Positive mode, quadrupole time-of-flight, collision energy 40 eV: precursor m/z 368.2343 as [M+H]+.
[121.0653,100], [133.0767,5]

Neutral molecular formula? C22H29N3O2. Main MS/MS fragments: 133.0767 C8H9N2+, 121.0653 C8H9O+. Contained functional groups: amide, methoxy, benzene ring, pyrazole. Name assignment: N-[(4-methoxyphenyl)methyl]-N-methyl-1-[1-(propan-2-yl)-1H-pyrazol-5-yl]bicyclo[2.1.1]hexane-5-carboxamide. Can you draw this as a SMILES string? COc1ccc(CN(C)C(=O)C2C3CCC2(c2ccnn2C(C)C)C3)cc1.
